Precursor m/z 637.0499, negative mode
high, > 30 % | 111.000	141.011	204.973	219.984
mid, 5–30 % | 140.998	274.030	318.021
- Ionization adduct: [2M-H]-
- Write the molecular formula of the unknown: C12H14ClNO5S
- Can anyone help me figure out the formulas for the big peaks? 219.984 C7H7ClNO3S-; 204.973 C7H6ClO3S-; 141.011 C7H6ClO-
- Structure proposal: COc1ccc(Cl)cc1S(=O)(=O)NC1CC(C(=O)O)C1
- Instrument: Bruker timsTOF Pro 2
- Collision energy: 60 eV
- CCS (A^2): 225.8
